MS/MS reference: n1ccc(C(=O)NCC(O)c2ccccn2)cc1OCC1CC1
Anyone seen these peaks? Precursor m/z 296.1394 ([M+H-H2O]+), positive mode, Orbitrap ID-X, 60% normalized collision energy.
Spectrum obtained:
above 30% of base peak: 55.054 [C4H7+]	94.028 [C5H4NO+]	122.023 [C6H4NO2+]
